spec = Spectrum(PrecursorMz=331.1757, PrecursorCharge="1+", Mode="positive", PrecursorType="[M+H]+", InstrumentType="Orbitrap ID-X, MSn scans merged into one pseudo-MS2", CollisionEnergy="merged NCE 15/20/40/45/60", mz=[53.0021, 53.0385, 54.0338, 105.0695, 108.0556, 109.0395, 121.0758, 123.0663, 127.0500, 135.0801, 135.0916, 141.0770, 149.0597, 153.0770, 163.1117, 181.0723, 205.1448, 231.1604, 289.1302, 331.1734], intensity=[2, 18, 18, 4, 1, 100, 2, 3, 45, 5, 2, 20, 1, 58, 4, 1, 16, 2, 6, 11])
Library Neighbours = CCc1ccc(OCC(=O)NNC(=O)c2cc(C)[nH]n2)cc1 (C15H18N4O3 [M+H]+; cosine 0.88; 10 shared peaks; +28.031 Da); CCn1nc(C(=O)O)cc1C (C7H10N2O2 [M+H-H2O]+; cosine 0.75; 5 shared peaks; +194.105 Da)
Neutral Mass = 330.1692
Candidate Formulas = C9H26N6O5S (-0.3 ppm), C17H22N4O3 (-2.3 ppm), C16H30Cl2F2 (-2.5 ppm), C9H24ClFN8O2 (-3.2 ppm); 21 CHNOPSFCl formulas within 5 ppm
Formula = C17H22N4O3
Rdbe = 9
Smiles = Cc1ccc(C(C)C)c(OCC(=O)NNC(=O)c2cc(C)[nH]n2)c1
